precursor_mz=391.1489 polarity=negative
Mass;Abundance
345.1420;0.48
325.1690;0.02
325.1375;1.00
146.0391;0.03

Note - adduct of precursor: [M+HCOO]-. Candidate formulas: C16H21F3N2O3 (+0.8 ppm), C14H21ClF2N6 (+6.6 ppm), C9H24FN6O5P (-6.6 ppm), C24H20F2 (-7.5 ppm), C15H29Cl2FO3 (+8.4 ppm); 66 CHNOPSFCl formulas within 10 ppm. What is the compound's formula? C16H21F3N2O3. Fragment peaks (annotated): 345.1420 C16H20F3N2O3-, 325.1375 C16H19F2N2O3-. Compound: 4-(aminomethyl)-N-{[2-(2,2,2-trifluoroethoxy)phenyl]methyl}oxane-4-carboxamide. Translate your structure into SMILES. NCC1(C(=O)NCc2ccccc2OCC(F)(F)F)CCOCC1. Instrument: Bruker timsTOF Pro 2. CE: 20 eV. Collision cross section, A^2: 195.1.
